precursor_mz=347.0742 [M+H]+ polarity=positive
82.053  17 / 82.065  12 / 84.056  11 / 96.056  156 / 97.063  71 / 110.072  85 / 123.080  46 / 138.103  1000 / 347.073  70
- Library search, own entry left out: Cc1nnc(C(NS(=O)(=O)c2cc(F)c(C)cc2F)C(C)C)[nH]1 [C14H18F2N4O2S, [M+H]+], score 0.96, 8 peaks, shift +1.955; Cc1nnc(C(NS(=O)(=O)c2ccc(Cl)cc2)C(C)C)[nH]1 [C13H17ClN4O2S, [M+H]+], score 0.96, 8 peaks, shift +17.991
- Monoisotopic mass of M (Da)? 346.0667
- What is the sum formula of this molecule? C13H16ClFN4O2S
- Annotated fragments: 138.103 C7H12N3+, 96.056 C4H6N3+
- Structural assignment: Cc1nnc(C(NS(=O)(=O)c2c(F)cccc2Cl)C(C)C)[nH]1
- Instrument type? Bruker timsTOF Pro 2
- Energy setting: 20/40/60 eV combined
- Collision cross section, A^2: 173.5
